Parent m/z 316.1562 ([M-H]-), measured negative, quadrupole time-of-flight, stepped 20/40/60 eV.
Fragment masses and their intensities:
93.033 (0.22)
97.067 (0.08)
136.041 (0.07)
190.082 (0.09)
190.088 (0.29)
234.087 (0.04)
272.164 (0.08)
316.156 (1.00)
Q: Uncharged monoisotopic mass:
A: 317.1627
Q: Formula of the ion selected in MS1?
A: C18H22NO4-
Q: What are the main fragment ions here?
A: 190.088 C11H12NO2-, 97.067 C6H9O-, 93.033 C6H5O-
Q: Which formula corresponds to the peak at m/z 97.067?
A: C6H9O-
Q: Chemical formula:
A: C18H23NO4
Q: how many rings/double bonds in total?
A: 8
Q: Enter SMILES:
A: O(c1ccccc1C(=O)N1CCC(C(=O)O)C1)C1CCCCC1
